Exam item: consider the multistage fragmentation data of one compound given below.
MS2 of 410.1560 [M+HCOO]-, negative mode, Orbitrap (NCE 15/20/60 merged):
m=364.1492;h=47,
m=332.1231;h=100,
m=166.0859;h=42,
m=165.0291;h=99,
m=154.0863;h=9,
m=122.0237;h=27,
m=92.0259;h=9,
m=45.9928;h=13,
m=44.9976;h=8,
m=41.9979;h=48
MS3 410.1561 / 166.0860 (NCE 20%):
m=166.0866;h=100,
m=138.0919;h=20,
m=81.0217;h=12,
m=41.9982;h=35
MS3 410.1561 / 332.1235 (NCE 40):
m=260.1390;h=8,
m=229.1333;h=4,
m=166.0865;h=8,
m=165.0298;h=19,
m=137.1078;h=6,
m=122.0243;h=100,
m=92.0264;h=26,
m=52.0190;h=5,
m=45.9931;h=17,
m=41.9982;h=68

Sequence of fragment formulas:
C18H24N3O8-, minus C2H6O3 gives C16H18N3O5-
{"formula": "C17H23N3O6", "smiles": "O=C(CCNC(=O)c1ccc([N+](=O)[O-])cc1)NC(CC(C)C)C(=O)OC"}
